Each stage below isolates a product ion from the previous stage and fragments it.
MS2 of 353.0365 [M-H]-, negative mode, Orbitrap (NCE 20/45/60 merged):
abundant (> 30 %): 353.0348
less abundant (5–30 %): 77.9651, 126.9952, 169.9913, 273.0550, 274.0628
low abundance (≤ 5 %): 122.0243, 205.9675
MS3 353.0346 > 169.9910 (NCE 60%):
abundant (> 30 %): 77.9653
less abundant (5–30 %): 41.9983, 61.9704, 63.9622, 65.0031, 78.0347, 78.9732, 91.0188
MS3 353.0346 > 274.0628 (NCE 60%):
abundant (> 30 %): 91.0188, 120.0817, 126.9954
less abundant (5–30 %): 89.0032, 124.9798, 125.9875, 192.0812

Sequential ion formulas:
C15H14ClN2O4S- -(C9H10ClNO)-> C6H4NO3S-
C15H14ClN2O4S- -(HNO2S)-> C15H13ClNO2-
Question: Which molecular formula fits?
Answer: C15H15ClN2O4S
Question: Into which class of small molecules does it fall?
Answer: Benzenoids > Benzene and substituted derivatives > Anilides
Question: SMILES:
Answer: c1(S(N)(=O)=O)cc(C(=O)Nc2c(C)cccc2C)c(O)cc1Cl
Question: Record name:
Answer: Xipamide
